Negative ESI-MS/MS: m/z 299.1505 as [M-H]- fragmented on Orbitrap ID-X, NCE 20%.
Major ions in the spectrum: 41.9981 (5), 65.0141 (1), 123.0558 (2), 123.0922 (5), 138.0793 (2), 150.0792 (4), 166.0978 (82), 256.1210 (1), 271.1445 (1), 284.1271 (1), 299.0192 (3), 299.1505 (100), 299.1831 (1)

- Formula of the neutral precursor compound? C16H20N4O2
- SMILES: COc1ccc(C=NNC(=O)c2cc(C(C)(C)C)[nH]n2)cc1
